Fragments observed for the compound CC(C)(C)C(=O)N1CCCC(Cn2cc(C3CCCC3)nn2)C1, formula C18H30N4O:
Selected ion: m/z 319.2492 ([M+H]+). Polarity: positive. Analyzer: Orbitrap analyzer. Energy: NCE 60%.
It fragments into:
44.0493 [5] (C2H6N+) / 57.0696 [100] (C4H9+) / 69.0696 [13] (C5H9+) / 82.0649 [6] (C5H8N+) / 84.0805 [4] (C5H10N+) / 95.0853 [7] / 98.0961 [17] (C6H12N+) / 134.0709 [4] (C7H8N3+) / 136.0502 [4] / 174.1024 [12] (C10H12N3+) / 206.1287 [6] (C11H16N3O+)
